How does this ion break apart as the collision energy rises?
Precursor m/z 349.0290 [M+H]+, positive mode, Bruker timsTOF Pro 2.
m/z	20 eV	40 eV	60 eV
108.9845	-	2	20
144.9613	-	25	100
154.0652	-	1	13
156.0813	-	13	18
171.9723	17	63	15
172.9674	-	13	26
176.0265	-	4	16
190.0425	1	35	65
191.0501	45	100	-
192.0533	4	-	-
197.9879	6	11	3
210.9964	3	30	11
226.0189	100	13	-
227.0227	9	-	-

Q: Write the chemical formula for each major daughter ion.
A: 144.9613 C6H3Cl2+, 108.9845 C6H2Cl+
Q: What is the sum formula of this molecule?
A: C12H14Cl2N4O2S
Q: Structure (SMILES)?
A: CC(C)(NS(C)(=O)=O)c1cn(-c2cc(Cl)cc(Cl)c2)nn1
